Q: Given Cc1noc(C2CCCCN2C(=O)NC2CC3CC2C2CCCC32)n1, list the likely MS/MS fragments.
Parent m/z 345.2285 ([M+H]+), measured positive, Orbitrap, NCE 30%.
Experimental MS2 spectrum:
intense, >30%: m/z 84.0804 [C5H10N+]
moderate, 5-30%: m/z 168.1127 [C8H14N3O+]; 175.0863 [C10H11N2O+]; 261.1957 [C16H25N2O+]
faint, <5%: m/z 135.1166 [C10H15+]; 166.0971 [C8H12N3O+]
